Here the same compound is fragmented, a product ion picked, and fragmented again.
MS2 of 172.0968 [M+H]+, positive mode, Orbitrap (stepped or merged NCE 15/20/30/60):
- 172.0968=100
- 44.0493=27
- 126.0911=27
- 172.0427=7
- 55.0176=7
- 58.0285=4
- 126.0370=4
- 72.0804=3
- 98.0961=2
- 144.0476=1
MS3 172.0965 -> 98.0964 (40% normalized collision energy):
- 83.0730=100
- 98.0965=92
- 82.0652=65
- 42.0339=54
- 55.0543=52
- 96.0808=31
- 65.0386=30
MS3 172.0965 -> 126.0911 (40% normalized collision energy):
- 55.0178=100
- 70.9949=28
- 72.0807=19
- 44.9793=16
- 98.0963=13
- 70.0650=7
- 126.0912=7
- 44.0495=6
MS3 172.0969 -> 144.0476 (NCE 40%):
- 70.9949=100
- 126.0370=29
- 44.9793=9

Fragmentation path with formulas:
C8H14NO3+ -(C2H2O3)-> C6H12N+
C8H14NO3+ -(CH2O2)-> C7H12NO+
- Neutral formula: C8H13NO3
- Structure, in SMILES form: C1(C)(C(=O)O)CCC(=O)N(C)C1
